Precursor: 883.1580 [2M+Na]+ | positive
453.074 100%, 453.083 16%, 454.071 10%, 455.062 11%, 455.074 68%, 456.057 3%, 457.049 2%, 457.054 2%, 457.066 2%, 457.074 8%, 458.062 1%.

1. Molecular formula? C22H20Cl2N2O3
2. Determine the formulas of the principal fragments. 453.074 C22H20Cl2N2NaO3+
3. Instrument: Bruker timsTOF Pro 2
4. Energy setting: 20 eV
5. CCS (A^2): 280.8
